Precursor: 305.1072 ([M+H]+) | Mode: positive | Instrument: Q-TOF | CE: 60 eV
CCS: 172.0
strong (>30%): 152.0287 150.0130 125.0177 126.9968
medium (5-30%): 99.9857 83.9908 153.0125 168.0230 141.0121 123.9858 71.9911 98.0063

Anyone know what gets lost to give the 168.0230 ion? C8H11NO
Formula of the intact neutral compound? C14H16N4O2S
Determine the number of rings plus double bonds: 9
Please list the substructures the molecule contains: amide, pyrimidine
Proposed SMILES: C=CCN(CC=C)C(=O)Cn1cnc2snc(C)c2c1=O
